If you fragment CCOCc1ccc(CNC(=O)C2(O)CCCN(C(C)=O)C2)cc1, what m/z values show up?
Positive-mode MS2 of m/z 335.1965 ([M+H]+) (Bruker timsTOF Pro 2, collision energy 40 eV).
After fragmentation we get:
77.039:182 79.055:105 84.081:116 91.055:278 93.071:704 100.076:604 105.071:672 110.061:617 119.073:133 120.082:999 121.066:390 130.066:111 142.087:223 149.097:744 152.071:157 184.076:147 212.108:219 247.145:584
Collision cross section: 170.8
